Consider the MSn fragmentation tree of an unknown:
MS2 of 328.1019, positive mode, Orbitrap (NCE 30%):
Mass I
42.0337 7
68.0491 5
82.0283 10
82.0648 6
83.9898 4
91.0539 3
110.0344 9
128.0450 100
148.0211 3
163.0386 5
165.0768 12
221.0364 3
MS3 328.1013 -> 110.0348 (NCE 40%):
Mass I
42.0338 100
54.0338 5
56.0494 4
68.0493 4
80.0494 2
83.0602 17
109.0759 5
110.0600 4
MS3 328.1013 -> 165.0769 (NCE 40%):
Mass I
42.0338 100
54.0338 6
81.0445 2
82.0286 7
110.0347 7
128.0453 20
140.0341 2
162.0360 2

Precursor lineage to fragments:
C13H13F3N5O2+ -(C9H9F3N2O)-> C4H4N3O+
C13H13F3N5O2+ -(C6H4F3NO)-> C7H9N4O+
Give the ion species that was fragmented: [M+H]+. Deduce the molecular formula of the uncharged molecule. C13H12F3N5O2. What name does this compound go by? 4-{[1-(1-methyl-1H-1,2,3-triazole-4-carbonyl)azetidin-3-yl]oxy}-2-(trifluoromethyl)pyridine. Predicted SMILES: Cn1cc(C(=O)N2CC(Oc3ccnc(C(F)(F)F)c3)C2)nn1.
